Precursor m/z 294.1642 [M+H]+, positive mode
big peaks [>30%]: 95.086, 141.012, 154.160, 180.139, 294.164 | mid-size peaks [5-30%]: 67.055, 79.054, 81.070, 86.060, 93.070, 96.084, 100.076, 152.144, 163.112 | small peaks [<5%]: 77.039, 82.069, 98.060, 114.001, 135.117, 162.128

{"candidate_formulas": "C12H24FN3O2S (-1.4 ppm), C15H23N3OS (+2.5 ppm), C11H23N3O6 (-6.0 ppm), C17H21F2NO (-7.5 ppm); 17 CHNOPSFCl formulas within 10 ppm", "formula": "C15H23N3OS", "fragments": "180.139 C11H18NO+; 154.160 C10H20N+; 141.012 C5H5N2OS+; 100.076 C5H10NO+; 95.086 C7H11+; 86.060 C4H8NO+; 81.070 C6H9+; 79.054 C6H7+", "groups": "urea; piperidine; thiazole", "name": "N-(4-methyl-1,3-thiazol-2-yl)-2-azaspiro[5.5]undecane-2-carboxamide", "smiles": "Cc1csc(NC(=O)N2CCCC3(CCCCC3)C2)n1", "instrument": "Bruker timsTOF Pro 2", "collision_energy": "stepped 20/40/60 eV", "ccs": "171.7"}
